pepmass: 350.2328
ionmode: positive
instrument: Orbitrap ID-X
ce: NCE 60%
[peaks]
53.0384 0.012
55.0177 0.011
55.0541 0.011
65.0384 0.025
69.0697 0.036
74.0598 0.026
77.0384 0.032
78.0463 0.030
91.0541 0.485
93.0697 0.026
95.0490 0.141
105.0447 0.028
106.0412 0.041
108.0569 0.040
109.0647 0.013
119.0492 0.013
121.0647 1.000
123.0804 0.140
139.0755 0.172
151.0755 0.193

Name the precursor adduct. [M+H]+
Diagnostic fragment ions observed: 91.0541 = benzyl/tropylium, 77.0384 = phenyl
Molecular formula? C20H31NO4
double_bond_equivalents: 6
Structure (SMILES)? COc1ccc(OC)c(CN(CCO)C(=O)CC2CCCCCC2)c1
